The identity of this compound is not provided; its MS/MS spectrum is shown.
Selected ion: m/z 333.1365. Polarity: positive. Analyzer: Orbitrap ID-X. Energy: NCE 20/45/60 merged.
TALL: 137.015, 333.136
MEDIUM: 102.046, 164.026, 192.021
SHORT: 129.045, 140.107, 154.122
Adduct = [M+H]+
Formula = C18H21ClN2O2
Smiles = C1COC2CCCCC2N1Cc1coc(-c2ccc(Cl)cc2)n1
